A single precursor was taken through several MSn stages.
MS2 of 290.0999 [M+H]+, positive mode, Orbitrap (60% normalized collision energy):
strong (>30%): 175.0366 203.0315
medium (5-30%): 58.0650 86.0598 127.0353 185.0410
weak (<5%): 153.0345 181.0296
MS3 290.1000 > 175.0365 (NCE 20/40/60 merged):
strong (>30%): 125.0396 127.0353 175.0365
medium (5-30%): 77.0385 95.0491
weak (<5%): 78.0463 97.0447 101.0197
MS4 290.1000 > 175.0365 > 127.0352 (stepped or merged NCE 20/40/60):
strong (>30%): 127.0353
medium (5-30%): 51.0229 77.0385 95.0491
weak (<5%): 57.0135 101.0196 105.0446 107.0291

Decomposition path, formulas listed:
C13H15F3NO3+ -(C5H9NO2)-> C8H6F3O+ -(CHFO)-> C7H5F2+
Q: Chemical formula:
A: C13H14F3NO3
Q: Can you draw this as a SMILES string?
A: O=C(O)c1ccc(CN2CCOCC2)c(C(F)(F)F)c1
